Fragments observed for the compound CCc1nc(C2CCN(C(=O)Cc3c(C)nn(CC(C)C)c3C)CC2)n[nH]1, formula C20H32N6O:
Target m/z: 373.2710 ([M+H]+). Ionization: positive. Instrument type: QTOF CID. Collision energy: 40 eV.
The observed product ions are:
(109.076,51)  (137.072,2)  (164.119,5)  (165.139,100)  (179.130,16)  (181.145,64)  (193.134,4)  (373.272,6)
